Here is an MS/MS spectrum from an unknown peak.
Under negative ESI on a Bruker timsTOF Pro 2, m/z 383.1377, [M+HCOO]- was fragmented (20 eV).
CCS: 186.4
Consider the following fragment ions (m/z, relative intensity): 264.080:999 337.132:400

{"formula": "C17H23ClN2O3", "groups": "amide, alcohol, benzene ring, piperidine, aryl chloride", "smiles": "CNC(=O)CC1(O)CCCN(C(=O)c2cc(C)c(Cl)cc2C)C1"}
